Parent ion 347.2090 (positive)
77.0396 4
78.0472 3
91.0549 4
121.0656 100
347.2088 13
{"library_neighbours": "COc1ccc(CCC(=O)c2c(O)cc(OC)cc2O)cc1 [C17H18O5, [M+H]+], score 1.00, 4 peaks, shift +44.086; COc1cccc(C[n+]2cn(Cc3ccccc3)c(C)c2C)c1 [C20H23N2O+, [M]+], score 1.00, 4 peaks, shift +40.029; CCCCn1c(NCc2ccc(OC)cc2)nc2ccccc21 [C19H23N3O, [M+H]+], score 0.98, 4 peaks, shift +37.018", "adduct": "[M+H]+", "candidate_formulas": "C18H26N4O3 (+3.6 ppm), C16H28F2N4S (+4.2 ppm), C15H30N4O3S (-6.2 ppm), C13H26F4N4O2 (+7.3 ppm); 27 CHNOPSFCl formulas within 10 ppm", "formula": "C18H26N4O3", "fragments": "121.0656 C8H9O+, 91.0549 C7H7+, 77.0396 C6H5+", "diagnostic_ions": "121.0656 = methoxybenzyl, 91.0549 = benzyl/tropylium, 77.0396 = phenyl", "smiles": "COc1ccc(CN2CCCN(C(=O)C3(NC(N)=O)CC3)CC2)cc1", "instrument": "Bruker timsTOF Pro 2", "collision_energy": "stepped 20/40/60 eV"}
